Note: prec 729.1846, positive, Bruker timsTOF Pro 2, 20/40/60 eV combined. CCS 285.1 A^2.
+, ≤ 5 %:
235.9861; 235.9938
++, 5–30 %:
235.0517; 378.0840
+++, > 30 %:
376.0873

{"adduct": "[2M+Na]+", "formula": "C14H19N5O2S2", "fragments": "376.0873 C14H19N5NaO2S2+", "rdbe": "8"}
